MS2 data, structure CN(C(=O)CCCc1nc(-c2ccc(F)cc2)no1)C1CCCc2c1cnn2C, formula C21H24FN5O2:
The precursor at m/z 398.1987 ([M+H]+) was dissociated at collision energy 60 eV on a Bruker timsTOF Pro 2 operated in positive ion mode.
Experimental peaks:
major (>30%)	135.0921 [C8H11N2+]
moderate (5-30%)	94.0657 / 108.0812 [C7H10N+]
minor (<5%)	118.0648 [C8H8N+]
CCS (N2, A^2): 271.8
